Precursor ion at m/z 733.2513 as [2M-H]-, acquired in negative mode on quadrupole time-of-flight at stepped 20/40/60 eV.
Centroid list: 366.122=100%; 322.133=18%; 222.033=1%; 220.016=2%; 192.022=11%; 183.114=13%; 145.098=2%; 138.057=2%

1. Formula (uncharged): C17H22ClN3O4
2. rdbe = 8
3. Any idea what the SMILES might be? CN(C)CCN(CC(=O)O)C(=O)C1CC(=O)N(c2ccc(Cl)cc2)C1
